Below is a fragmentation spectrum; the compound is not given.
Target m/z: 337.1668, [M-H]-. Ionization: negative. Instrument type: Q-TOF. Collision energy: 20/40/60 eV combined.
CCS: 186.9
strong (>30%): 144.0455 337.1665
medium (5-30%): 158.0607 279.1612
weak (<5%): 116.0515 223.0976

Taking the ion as [M-H]-, the neutral mass is 337.1668 + 1.0073 = 338.1741 Da.
Candidates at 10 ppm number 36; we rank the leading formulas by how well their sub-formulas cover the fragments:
C19H22N4O2 -0.6 ppm, 100%
C12H19FN10O +4.0 ppm, 100%
C16H23FN4O3 -4.0 ppm, 99%
C17H27N2O3P -5.5 ppm, 99%
Parsimony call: C19H22N4O2 (-0.6 ppm, RDBE 11) beats C12H19FN10O, which covers the fragments equally but needs more heteroatom kinds.
Subformula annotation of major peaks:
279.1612 C17H19N4-, loss of C2H2O2
158.0607 C10H8NO-, loss of C9H13N3O
144.0455 C9H6NO-, loss of C10H15N3O
Rough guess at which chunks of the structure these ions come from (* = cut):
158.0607 *COc1cccc2cccnc12
144.0455 *Oc1cccc2cccnc12
Structure: c1(OCC(=O)Nc2cc(C)nn2C(C)(C)C)cccc2cccnc12 (C19H22N4O2).
